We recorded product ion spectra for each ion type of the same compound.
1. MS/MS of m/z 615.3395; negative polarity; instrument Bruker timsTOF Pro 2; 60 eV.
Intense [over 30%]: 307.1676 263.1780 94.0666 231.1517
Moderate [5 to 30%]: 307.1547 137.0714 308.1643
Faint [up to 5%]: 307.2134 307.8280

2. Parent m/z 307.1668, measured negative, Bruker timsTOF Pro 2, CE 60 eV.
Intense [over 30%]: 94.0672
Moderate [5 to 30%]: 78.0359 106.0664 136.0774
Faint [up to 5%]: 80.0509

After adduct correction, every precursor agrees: 308.1734 from 615.3395 as [2M-H]-, 308.1741 from 307.1668 as [M-H]-.
- Deduce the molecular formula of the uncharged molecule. C16H24N2O4
- Interpreted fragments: from the [M-H]- precursor, 136.0774 C8H10NO-, 106.0664 C7H8N-, 94.0672 C6H8N-, 78.0359 C5H4N-
- SMILES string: COC1CCCC(C(NC(=O)c2ccc(C)n2C)C(=O)O)C1
